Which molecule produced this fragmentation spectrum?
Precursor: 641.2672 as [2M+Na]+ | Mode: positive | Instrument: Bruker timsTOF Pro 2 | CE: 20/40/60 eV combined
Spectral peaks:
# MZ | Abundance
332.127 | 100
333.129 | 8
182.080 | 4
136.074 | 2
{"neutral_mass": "309.1376", "precursor_ion": "C32H40F2N2NaO8+", "formula": "C16H20FNO4", "smiles": "C(=O)(CCc1ccc(F)cc1)N(CC(=O)O)C1CCOCC1", "name": "2-[3-(4-fluorophenyl)-N-(oxan-4-yl)propanamido]acetic acid"}
